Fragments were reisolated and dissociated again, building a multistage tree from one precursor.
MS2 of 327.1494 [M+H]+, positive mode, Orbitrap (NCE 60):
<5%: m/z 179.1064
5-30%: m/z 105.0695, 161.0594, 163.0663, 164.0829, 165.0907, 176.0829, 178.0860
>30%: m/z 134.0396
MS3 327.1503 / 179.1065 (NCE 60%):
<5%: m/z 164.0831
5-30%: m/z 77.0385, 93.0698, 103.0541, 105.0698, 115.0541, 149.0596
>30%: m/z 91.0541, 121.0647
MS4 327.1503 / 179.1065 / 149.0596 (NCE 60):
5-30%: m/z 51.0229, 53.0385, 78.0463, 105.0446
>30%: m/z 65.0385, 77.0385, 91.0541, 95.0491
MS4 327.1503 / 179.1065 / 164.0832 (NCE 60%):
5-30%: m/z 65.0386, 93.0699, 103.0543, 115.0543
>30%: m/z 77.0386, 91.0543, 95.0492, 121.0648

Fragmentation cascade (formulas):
C19H20FN2O2+, minus C8H5FN2 gives C11H15O2+, minus C2H6 gives C9H9O2+
C19H20FN2O2+, minus C8H5FN2 gives C11H15O2+, minus CH3 gives C10H12O2+
Question: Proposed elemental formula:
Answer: C19H19FN2O2
Question: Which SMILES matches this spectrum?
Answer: COc1cc2c(cc1OC)CN(Cc1ccc(C#N)cc1F)CC2
